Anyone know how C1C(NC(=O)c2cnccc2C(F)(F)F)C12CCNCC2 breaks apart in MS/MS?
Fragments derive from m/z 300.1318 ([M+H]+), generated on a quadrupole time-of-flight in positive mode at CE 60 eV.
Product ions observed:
> moz: 174.016 ab: 13
> moz: 148.038 ab: 3
> moz: 146.021 ab: 100
> moz: 126.015 ab: 25
> moz: 119.011 ab: 13
> moz: 110.097 ab: 3
> moz: 95.073 ab: 4
> moz: 94.066 ab: 5
> moz: 81.070 ab: 3
> moz: 80.050 ab: 2
> moz: 79.055 ab: 4
> moz: 77.039 ab: 3
> moz: 75.005 ab: 5
> moz: 68.995 ab: 3
CCS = 163.0
